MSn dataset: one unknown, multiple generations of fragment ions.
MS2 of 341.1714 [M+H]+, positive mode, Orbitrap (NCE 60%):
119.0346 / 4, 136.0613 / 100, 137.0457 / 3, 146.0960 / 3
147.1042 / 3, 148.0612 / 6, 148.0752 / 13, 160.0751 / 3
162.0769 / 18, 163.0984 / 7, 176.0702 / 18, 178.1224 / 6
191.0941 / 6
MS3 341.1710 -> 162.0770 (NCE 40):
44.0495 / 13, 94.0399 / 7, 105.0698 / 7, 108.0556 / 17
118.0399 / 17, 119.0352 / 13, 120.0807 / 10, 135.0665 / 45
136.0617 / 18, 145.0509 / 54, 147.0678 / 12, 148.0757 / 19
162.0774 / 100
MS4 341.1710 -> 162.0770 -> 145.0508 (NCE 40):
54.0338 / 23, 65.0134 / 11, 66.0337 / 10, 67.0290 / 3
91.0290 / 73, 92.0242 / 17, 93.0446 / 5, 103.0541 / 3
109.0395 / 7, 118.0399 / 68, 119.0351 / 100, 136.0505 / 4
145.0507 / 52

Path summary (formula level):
C17H21N6O2+ -(C10H13NO2)-> C7H8N5+ -(H3N)-> C7H5N4+
FORMULA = C17H20N6O2
SMILES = COc1c(C)ccc(NC(=O)C(C)n2cnc3c(N)ncnc32)c1C
NAME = 2-(6-amino-9H-purin-9-yl)-N-(3-methoxy-2,4-dimethylphenyl)propanamide
